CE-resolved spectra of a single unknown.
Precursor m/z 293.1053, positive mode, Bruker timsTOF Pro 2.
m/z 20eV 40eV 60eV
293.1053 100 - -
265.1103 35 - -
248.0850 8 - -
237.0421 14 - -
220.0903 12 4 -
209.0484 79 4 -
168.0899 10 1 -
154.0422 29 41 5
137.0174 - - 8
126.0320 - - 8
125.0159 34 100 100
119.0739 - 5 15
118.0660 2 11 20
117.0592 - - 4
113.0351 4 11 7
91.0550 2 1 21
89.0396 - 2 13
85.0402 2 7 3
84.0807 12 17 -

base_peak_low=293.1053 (C15H18ClN2O2+); base_peak_high=125.0159 (C7H6Cl+)
Adduct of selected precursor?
[M+H]+
Exercise: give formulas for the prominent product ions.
265.1103 C14H18ClN2O+; 237.0421 C11H10ClN2O2+; 220.0903 C13H15ClN+; 209.0484 C10H10ClN2O+; 168.0899 C8H12N2O2+; 154.0422 C8H9ClN+; 125.0159 C7H6Cl+; 119.0739 C8H9N+
Neutral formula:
C15H17ClN2O2
Proposed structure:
O=C1NC(CC2CC2)C(=O)NC1Cc1ccccc1Cl
